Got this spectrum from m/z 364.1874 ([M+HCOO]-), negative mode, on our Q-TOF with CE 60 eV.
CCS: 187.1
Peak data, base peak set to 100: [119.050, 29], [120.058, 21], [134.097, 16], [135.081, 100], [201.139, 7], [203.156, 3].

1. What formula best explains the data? C17H25N3O3
2. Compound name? 3-{2-[3-(propan-2-yl)phenoxy]propanamido}pyrrolidine-1-carboxamide
3. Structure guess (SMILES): CC(Oc1cccc(C(C)C)c1)C(=O)NC1CCN(C(N)=O)C1
